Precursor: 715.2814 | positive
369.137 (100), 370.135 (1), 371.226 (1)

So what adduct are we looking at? [2M+Na]+
Neutral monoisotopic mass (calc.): 346.1463
What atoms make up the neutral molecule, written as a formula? C17H22N4O2S
Elemental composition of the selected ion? C34H44N8NaO4S2+
MS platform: Bruker timsTOF Pro 2
Collision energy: 20 eV
CCS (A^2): 255.1
